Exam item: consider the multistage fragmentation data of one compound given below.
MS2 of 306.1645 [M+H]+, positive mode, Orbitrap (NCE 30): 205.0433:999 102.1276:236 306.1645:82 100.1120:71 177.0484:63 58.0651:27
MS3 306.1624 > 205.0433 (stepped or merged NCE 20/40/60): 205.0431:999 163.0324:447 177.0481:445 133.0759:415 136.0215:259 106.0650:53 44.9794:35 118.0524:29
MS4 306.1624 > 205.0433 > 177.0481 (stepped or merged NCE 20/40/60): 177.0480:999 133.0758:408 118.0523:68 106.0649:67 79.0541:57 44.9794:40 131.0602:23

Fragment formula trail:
C16H24N3OS+ -(C6H15N)-> C10H9N2OS+ -(CO)-> C9H9N2S+
Q: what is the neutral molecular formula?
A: C16H23N3OS
Q: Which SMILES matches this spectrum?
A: Cc1ccc2nc(SCC(=O)N(C(C)C)C(C)C)[nH]c2c1
